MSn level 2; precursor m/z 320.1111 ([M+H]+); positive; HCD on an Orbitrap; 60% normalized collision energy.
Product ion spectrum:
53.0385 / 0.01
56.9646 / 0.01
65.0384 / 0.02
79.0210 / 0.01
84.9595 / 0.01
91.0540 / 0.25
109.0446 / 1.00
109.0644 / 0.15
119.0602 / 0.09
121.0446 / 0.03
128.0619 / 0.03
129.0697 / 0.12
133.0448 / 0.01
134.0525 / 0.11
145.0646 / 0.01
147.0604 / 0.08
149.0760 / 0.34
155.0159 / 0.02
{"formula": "C17H18FNO2S", "smiles": "Cc1ccc(S(=O)(=O)N2CCCC2c2ccc(F)cc2)cc1", "name": "Ro 67-7476"}
